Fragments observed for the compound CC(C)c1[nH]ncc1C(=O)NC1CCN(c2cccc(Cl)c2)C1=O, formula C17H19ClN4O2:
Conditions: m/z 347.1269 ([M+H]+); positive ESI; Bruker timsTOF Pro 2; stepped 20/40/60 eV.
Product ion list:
High (> 30 %): 137.0719. Mid (5–30 %): 109.0405 [C5H5N2O+] 119.0613 [C7H7N2+]. Low (≤ 5 %): 81.0455 [C4H5N2+] 92.0502 [C6H6N+] 109.0769 [C6H9N2+] 121.0405 [C6H5N2O+] 122.0481 347.1274 [C17H20ClN4O2+].
